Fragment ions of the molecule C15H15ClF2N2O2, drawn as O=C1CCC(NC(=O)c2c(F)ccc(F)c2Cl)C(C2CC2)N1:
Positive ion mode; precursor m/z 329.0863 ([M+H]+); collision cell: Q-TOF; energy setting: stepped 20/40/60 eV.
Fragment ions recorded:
174.9768, 100 <C7H2ClF2O+>; 138.0920, 36; 146.9815, 25 <C6H2ClF2+>; 312.0601, 10 <C15H13ClF2NO2+>; 93.0705, 8; 329.0868, 7 <C15H16ClF2N2O2+>; 77.0388, 7 <C6H5+>; 121.0656, 6; 192.0021, 5 <C7H5ClF2NO+>; 96.9844, 5; 79.0548, 5 <C6H7+>; 110.0972, 4 <C7H12N+>; 91.0547, 4 <C7H7+>; 284.0643, 3 <C14H13ClF2NO+>; 95.0860, 3 <C7H11+>; 112.0126, 3 <C6H2F2+>
CCS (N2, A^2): 171.9
